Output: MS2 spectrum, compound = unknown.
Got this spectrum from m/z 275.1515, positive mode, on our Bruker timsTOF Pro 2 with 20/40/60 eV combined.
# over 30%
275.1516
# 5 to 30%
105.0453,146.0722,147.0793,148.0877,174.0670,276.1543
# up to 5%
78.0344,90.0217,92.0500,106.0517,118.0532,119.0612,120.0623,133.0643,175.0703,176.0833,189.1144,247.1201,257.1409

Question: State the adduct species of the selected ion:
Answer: [M+H]+
Question: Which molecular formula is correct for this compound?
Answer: C14H18N4O2
Question: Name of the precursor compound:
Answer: 1-{1,6-dimethyl-1H-pyrazolo[3,4-b]pyridine-4-carbonyl}-3-methylpyrrolidin-3-ol
Question: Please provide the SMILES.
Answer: Cc1cc(C(=O)N2CCC(C)(O)C2)c2cnn(C)c2n1
